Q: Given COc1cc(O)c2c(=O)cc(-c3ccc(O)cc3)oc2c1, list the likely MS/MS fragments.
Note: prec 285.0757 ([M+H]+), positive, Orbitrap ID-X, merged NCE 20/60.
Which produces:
67.0177 / 24
91.0541 / 25
119.0491 / 63 "C8H7O+"
120.0569 / 34
121.0284 / 30
124.0154 / 183
145.0284 / 31 "C9H5O2+"
167.0339 / 120
187.0390 / 46
196.0518 / 23
197.0597 / 81
213.0547 / 62
242.0574 / 509 "C14H10O4+"
270.0523 / 72 "C15H10O5+"
285.0756 / 999 "C16H13O5+"
